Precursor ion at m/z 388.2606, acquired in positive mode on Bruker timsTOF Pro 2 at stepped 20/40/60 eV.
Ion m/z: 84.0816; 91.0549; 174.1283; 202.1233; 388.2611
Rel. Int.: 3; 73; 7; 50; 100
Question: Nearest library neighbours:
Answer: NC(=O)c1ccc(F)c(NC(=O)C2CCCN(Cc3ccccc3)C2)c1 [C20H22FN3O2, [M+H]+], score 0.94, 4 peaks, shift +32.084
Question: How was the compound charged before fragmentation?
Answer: [M+H]+
Question: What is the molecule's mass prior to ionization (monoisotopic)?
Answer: 387.2522
Question: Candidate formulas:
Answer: C22H33N3O3 (+2.9 ppm), C12H31F2N9O3 (+4.0 ppm), C16H34N7O2P (+5.6 ppm), C19H37N3O3S (-5.8 ppm), C19H34F5NO (-7.1 ppm); 30 CHNOPSFCl formulas within 10 ppm
Question: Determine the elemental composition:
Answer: C22H33N3O3
Question: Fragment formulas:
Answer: 202.1233 C13H16NO+, 174.1283 C12H16N+, 91.0549 C7H7+
Question: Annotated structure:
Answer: COCCC(=O)N1CCC(NC(=O)C2CCN(Cc3ccccc3)CC2)CC1
Question: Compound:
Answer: 1-benzyl-N-[1-(3-methoxypropanoyl)piperidin-4-yl]piperidine-4-carboxamide
